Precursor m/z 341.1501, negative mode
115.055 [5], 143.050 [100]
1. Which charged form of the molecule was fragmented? [M-H]-
2. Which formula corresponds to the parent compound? C19H22N2O4
3. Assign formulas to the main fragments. 143.050 C10H7O-, 115.055 C9H7-
4. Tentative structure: C1N(C(=O)COc2ccc3ccccc3c2)CCCC1(O)CC(N)=O
5. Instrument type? Bruker timsTOF Pro 2
6. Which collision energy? 60 eV
7. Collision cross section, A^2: 183.4
